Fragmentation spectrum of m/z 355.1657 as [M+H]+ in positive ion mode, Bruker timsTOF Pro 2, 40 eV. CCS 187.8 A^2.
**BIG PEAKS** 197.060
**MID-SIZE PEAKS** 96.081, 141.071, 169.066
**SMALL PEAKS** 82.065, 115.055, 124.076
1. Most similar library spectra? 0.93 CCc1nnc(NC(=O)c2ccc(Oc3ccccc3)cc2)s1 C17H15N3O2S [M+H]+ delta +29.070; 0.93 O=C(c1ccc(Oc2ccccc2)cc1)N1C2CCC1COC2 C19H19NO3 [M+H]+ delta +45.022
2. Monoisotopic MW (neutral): 354.1580
3. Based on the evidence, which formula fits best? C20H22N2O4
4. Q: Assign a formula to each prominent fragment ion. 197.060 C13H9O2+, 169.066 C12H9O+, 141.071 C11H9+, 96.081 C6H10N+
5. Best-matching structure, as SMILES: NC(=O)CC1(O)CCCN(C(=O)c2cccc(Oc3ccccc3)c2)C1
6. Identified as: 2-[3-hydroxy-1-(3-phenoxybenzoyl)piperidin-3-yl]acetamide
